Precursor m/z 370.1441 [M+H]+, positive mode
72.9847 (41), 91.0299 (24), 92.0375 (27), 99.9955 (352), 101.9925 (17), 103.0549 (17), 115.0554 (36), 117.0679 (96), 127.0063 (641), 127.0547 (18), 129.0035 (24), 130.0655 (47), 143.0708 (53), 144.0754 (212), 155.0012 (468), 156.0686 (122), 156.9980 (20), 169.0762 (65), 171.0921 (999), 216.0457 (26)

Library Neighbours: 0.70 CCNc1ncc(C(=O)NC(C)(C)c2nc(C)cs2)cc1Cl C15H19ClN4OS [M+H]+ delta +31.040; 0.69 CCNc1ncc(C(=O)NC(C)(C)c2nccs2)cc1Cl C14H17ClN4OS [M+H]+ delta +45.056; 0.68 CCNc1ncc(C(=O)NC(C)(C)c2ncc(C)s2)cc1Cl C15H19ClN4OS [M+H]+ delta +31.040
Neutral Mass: 369.1356
Candidate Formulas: C11H22Cl2FN9 (+2.4 ppm), C16H23N3O5S (+2.7 ppm), C19H20ClN5O (+3.2 ppm); 84 CHNOPSFCl formulas within 10 ppm
Formula: C19H20ClN5O
Fragments: 171.0921 C11H11N2+, 155.0012 C6H4ClN2O+, 127.0063 C5H4ClN2+
Smiles: CC(Nc1ncc(C(=O)N(C)C)cc1Cl)c1cccc(-n2ccnc2)c1
Instrument: Bruker timsTOF Pro 2
Collision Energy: 60 eV
Ccs: 183.3
